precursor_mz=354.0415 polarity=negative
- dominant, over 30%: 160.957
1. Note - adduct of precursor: [M-H]-
2. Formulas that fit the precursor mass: C13H17Cl2F2N3S (-0.2 ppm), C15H15Cl2N3O3 (-0.8 ppm), C11H15FNO9P (+5.4 ppm), C9H17Cl2F2N3O5 (-7.2 ppm); 130 CHNOPSFCl formulas within 10 ppm
3. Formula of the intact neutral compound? C15H15Cl2N3O3
4. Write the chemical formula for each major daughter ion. 160.957 C6H3Cl2O-
5. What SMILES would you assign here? Cc1n[nH]c(=O)c(C(=O)NCCOc2cccc(Cl)c2Cl)c1C
6. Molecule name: N-[2-(2,3-dichlorophenoxy)ethyl]-5,6-dimethyl-3-oxo-2,3-dihydropyridazine-4-carboxamide
7. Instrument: Bruker timsTOF Pro 2
8. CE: 40 eV
9. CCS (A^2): 250.2
